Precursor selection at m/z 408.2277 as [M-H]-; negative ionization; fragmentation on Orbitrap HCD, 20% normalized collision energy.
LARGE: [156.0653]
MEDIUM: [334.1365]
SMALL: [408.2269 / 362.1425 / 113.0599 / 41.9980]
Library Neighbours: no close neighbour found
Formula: C24H31N3O3
Smiles: CCC(C)C(NC(=O)N1CCN(C(c2ccccc2)c2ccccc2)CC1)C(=O)O
